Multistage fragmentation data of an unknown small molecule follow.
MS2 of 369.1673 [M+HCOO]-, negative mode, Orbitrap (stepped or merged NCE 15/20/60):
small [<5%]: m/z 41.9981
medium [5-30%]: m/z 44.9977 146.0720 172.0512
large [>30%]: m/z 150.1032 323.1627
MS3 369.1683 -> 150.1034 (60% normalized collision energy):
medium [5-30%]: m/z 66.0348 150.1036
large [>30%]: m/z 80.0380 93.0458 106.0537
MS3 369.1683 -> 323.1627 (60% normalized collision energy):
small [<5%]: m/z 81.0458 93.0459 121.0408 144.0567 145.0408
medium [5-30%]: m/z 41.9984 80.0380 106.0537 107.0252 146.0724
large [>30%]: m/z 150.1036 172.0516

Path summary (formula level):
C18H21N6O3- -(C10H9N3O3)-> C8H12N3-
C18H21N6O3- -(CH2O2)-> C17H19N6O-
- Chemical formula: C17H20N6O
- Name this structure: N-{8-methylimidazo[1,2-a]pyridin-6-yl}-3-(1H-pyrazol-4-yl)piperidine-1-carboxamide
- Structural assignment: Cc1cc(NC(=O)N2CCCC(c3cn[nH]c3)C2)cn2ccnc12
